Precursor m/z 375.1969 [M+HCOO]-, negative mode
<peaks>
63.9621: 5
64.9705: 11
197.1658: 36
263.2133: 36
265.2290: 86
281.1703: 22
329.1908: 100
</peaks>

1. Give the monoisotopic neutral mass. 330.1977
2. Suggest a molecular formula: C16H30N2O3S
3. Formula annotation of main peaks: 329.1908 C16H29N2O3S-; 265.2290 C16H29N2O-; 263.2133 C16H27N2O-; 197.1658 C11H21N2O-; 64.9705 HO2S-; 63.9621 O2S-
4. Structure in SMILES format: O=S1(=O)CCC(CNC(=O)C(C)NC2CC(C)(C)CC2C)C1
5. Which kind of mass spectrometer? Bruker timsTOF Pro 2
6. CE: 40 eV
7. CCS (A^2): 191.4
